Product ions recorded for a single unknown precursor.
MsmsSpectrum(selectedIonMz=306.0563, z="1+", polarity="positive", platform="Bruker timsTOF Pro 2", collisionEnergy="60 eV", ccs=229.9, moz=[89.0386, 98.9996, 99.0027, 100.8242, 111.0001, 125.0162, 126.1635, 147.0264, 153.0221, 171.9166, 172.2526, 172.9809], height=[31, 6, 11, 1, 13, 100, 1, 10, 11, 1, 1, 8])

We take [M+H]+, so the intact neutral weighs 306.0563 - 1.0073 = 305.0490 Da.
Q: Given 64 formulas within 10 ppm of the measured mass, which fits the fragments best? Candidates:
C10H10ClF2N5O2 -0.3 ppm, 98%
C12H16ClNO4S +0.5 ppm, 98%
C13H12ClN5S -3.8 ppm, 98%
Both C12H16ClNO4S and C13H12ClN5S account for the product ions equally. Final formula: C12H16ClNO4S (+0.5 ppm, RDBE 5).
Top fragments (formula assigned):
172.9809 C7H6ClOS+, loss of C5H11NO3
125.0162 C7H6Cl+, loss of C5H11NO4S; chlorobenzyl
111.0001 C6H4Cl+, loss of C6H13NO4S
89.0386 C7H5+, loss of C5H12ClNO4S
Which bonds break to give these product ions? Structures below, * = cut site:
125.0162 *c1cc(C)ccc1Cl
111.0001 *c1ccc(Cl)c(*)c1
89.0386 *c1ccc(C)cc1*
It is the C12H16ClNO4S compound drawn as Cc1ccc(Cl)c(S(=O)(=O)NC(C(=O)O)C(C)C)c1.
Chiral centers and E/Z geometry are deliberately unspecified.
